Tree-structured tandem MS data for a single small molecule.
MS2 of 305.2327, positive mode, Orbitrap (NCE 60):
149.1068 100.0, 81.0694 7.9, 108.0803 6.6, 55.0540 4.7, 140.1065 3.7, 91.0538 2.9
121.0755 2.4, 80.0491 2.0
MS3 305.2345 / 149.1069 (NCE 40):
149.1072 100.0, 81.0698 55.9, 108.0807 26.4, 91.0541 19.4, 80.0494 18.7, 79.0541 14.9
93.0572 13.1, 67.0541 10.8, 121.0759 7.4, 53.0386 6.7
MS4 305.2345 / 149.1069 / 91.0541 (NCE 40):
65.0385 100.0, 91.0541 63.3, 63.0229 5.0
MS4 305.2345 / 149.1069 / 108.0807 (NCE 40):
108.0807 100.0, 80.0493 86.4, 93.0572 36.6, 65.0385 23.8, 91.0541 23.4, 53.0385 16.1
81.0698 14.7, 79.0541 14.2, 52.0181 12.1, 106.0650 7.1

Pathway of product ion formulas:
C17H29N4O+, minus C8H16N2O gives C9H13N2+, minus C2H6N2 gives C7H7+
C17H29N4O+, minus C8H16N2O gives C9H13N2+, minus C2H3N gives C7H10N+
Q: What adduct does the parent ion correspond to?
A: [M+H]+
Q: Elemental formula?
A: C17H28N4O
Q: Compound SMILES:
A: Cc1nc(CNC(=O)C2CCN(C)C(C)C2)c2n1CCCC2
